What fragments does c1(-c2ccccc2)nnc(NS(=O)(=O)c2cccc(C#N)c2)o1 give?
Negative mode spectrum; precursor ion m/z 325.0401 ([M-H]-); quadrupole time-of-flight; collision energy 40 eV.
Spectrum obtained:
Tall [over 30%] at m/z 102.0352	165.9966	206.0028.
Medium [5 to 30%] at m/z 118.0302	142.0417.
Short [up to 5%] at m/z 103.9689.
Ion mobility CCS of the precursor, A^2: 174.6
